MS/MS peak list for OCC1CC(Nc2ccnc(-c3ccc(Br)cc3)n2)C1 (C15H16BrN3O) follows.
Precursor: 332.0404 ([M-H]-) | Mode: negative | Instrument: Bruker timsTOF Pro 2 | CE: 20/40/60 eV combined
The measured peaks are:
**> 30 %** 78.9191, 247.9829, 273.9990, 302.0298, 332.0419
Collision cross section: 171.8
